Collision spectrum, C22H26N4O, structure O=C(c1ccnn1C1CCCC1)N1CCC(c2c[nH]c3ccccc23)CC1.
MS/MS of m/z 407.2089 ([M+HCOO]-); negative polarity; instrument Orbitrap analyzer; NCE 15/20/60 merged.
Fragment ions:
high: 44.9978 / 142.0656 / 361.2033. mid: 199.1234 / 293.1404. low: 67.0297.
